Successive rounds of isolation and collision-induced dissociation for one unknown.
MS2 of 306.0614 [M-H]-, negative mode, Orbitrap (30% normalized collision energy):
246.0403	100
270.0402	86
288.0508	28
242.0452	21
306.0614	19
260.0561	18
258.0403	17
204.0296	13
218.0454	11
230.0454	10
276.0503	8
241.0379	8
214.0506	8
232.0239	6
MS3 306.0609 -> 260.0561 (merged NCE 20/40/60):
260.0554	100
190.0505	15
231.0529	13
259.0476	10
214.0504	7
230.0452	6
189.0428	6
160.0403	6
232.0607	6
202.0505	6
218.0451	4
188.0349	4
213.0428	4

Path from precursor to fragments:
C14H12NO7- -(CH2O2)-> C13H10NO5-
Question: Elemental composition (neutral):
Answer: C14H13NO7
Question: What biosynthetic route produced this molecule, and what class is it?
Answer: Alkaloids / Tyrosine alkaloids
Question: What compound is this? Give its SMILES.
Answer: O=C1NC2C(=CC(O)C(O)C2O)c2cc3c(c(O)c21)OCO3
Question: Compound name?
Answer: Narciclasine
